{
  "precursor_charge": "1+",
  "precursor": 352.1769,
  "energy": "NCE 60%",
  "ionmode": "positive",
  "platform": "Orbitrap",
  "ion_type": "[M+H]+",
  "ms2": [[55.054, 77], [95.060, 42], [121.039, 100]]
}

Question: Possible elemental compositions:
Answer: C19H21N5O2 (+0.3 ppm), C16H30FNO2S2 (-1.6 ppm), C14H21F4N5O (+4.0 ppm); 21 CHNOPSFCl formulas within 5 ppm
Question: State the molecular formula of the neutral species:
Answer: C19H21N5O2
Question: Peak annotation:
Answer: 121.039 C6H5N2O+; 95.060 C5H7N2+; 55.054 C4H7+
Question: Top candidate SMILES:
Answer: Cc1ccc(-c2[nH]nc(NC(=O)c3ccc(NCC4CC4)nc3)c2C)o1
